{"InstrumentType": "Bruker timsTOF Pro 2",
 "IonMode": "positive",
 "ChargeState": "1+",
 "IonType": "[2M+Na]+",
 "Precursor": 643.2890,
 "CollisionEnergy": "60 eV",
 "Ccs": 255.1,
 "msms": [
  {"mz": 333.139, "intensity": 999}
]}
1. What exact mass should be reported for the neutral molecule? 310.1493
2. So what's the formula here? C16H20F2N2O2
